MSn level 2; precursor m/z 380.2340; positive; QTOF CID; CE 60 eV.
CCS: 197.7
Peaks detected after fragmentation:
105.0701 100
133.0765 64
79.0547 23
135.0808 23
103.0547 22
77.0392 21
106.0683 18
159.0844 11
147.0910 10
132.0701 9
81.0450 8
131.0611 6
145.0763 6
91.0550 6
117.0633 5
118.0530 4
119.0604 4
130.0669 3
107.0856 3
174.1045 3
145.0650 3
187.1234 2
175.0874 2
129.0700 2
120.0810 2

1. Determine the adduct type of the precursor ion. [M+H]+
2. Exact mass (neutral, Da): 379.2260
3. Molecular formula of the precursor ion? C23H30N3O2+
4. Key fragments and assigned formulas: 133.0765 C8H9N2+; 105.0701 C8H9+; 79.0547 C6H7+
5. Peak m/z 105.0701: C8H9+
6. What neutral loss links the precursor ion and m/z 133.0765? C15H21NO2
7. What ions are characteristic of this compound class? 91.0550 = benzyl/tropylium; 77.0392 = phenyl
8. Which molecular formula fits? C23H29N3O2
9. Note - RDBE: 11
10. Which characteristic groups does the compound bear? amide, methoxy, benzene ring, pyrazole
11. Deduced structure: COc1cccc(CNC(=O)C2C3CCC2(c2ccnn2C2CCC2)C3)c1C
